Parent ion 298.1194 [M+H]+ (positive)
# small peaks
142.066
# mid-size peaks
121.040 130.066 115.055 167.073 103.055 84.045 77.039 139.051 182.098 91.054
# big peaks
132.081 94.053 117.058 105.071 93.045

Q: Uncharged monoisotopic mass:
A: 297.1113
Q: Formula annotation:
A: C16H15N3O3
Q: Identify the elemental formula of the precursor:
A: C16H16N3O3+
Q: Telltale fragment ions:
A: 91.054 = benzyl/tropylium; 77.039 = phenyl
Q: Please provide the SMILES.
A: C1(C(=O)O)c2ccccc2CCN1C(=O)Cc1cncnc1
Q: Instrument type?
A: Bruker timsTOF Pro 2
Q: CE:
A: 60 eV
Q: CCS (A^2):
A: 174.3
